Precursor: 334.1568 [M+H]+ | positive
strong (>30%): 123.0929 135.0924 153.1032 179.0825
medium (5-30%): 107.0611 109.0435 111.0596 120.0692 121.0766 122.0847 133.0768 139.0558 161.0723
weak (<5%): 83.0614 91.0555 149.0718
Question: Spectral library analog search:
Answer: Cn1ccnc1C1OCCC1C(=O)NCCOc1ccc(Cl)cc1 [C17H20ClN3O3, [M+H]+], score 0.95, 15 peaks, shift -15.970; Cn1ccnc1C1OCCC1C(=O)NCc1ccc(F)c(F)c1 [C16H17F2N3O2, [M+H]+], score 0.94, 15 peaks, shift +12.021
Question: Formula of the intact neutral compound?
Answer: C17H20FN3O3
Question: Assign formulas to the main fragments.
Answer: 139.0558 C8H8FO+; 111.0596 C7H8F+; 109.0435 C7H6F+
Question: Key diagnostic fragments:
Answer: 109.0435 = fluorobenzyl
Question: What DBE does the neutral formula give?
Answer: 9
Question: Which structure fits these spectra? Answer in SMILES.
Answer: Cn1ccnc1C1OCCC1C(=O)NCc1ccc(CO)c(F)c1
Question: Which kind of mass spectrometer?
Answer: Bruker timsTOF Pro 2
Question: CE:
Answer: 40 eV
Question: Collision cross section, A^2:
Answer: 182.6
